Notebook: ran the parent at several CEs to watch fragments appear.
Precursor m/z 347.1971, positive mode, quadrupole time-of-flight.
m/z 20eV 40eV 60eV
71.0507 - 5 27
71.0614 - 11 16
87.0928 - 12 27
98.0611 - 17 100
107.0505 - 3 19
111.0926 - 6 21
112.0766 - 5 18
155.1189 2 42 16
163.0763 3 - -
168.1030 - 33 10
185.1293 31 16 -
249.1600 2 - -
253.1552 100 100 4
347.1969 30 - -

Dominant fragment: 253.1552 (C13H21N2O3+) at low energy, 98.0611 (C5H8NO+) at high energy.
Q: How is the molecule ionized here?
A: [M+H]+
Q: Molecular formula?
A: C19H26N2O4
Q: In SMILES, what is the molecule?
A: O=C(CCCOc1ccccc1)N1CCN(C(=O)C2CCCO2)CC1
